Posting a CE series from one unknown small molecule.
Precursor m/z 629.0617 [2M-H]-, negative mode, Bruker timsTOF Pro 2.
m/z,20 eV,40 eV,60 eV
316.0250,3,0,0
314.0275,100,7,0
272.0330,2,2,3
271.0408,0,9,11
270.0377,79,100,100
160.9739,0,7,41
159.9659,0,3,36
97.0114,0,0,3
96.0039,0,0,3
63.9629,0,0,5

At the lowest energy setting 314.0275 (C11H12N3O4S2-) is the base peak; at the highest, 270.0377 (C10H12N3O2S2-) is.
{"fragments": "314.0275 C11H12N3O4S2-; 270.0377 C10H12N3O2S2-; 160.9739 C5H5O2S2-", "formula": "C11H13N3O4S2", "name": "3-methyl-5-[methyl(1-methyl-1H-pyrazol-3-yl)sulfamoyl]thiophene-2-carboxylic acid", "smiles": "n1c(N(C)S(=O)(=O)c2cc(C)c(C(=O)O)s2)ccn1C"}
